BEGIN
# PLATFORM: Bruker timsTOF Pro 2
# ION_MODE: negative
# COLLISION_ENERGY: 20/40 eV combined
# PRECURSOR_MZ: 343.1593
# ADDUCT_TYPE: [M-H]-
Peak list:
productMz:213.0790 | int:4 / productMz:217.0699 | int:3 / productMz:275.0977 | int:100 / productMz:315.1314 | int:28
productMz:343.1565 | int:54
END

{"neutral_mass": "344.1671", "formula": "C18H24N4OS", "fragments": "315.1314 C16H19N4OS-; 275.0977 C13H15N4OS-; 213.0790 C11H9N4O-", "neutral_losses": "C2H4 (ethylene) to 315.1314", "smiles": "CCn1cnnc1CNC(=O)c1cc(C)ccc1SC1CCCC1"}
